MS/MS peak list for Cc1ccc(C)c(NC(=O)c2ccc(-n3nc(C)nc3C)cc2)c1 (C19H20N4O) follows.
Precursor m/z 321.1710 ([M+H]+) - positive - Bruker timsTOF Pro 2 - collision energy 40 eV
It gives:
• 321.1714 — 999 C19H21N4O+
• 173.0954 — 844
• 159.0560 — 136
• 131.0610 — 44
• 172.0881 — 37 C10H10N3+
• 133.0768 — 31
